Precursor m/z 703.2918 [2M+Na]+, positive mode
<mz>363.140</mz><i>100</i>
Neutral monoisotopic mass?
340.1511
Identify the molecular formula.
C16H19F3N4O
Formula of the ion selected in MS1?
C32H38F6N8NaO2+
Major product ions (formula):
363.140 C16H19F3N4NaO+
MS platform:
Bruker timsTOF Pro 2
CE:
stepped 20/40/60 eV
CCS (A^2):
246.4
